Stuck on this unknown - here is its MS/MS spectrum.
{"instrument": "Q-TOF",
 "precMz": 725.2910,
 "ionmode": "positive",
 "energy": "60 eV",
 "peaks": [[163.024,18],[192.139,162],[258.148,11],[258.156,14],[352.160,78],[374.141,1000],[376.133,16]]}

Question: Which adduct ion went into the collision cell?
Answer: [2M+Na]+
Question: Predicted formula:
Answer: C18H25NO4S
Question: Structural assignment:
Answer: COc1ccc2c(c1)CC(C)N(C(=O)CC1CCS(=O)(=O)C1)C2C
